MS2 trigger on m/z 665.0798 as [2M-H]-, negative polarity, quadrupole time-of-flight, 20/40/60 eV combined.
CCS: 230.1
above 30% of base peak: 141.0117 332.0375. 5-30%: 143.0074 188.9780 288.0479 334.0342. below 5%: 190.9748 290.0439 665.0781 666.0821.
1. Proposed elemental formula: C13H16ClNO5S
2. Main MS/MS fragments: 332.0375 C13H15ClNO5S-, 188.9780 C7H6ClO2S-, 141.0117 C7H6ClO-
3. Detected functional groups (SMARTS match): carboxylic acid, alcohol, sulfonamide, benzene ring, piperidine, aryl chloride
4. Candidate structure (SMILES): Cc1c(Cl)cc(S(=O)(=O)N2CCCC(O)C2)cc1C(=O)O
